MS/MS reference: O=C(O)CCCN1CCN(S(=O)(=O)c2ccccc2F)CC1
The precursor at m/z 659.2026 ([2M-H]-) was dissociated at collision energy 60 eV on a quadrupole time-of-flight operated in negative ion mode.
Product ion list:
141.001 = 14 | 174.003 = 16 | 243.061 = 58 | 329.098 = 100
